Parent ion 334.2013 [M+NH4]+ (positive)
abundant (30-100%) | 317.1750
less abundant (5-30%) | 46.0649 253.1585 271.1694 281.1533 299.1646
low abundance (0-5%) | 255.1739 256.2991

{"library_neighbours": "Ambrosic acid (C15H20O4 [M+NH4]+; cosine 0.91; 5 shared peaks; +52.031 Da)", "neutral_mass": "316.1675", "candidate_formulas": "C19H24O4 (0.0 ppm), C11H26ClFN4O3 (-0.9 ppm), C14H25ClN4O2 (+2.8 ppm), C14H27F3O2S (-2.9 ppm), C20H20N4 (-4.2 ppm); 16 CHNOPSFCl formulas within 5 ppm", "formula": "C19H24O4", "precursor_ion": "C19H28NO4+", "neutral_losses": "H3N (ammonia from the adduct) to 317.1750", "class": "Dicarboxylic acids and derivatives", "smiles": "C12=CC(C)(C=C)CCC1(O)C1=C(C(=O)OC2=O)C(C)(C)CCC1", "instrument": "Orbitrap ID-X", "collision_energy": "NCE 20"}
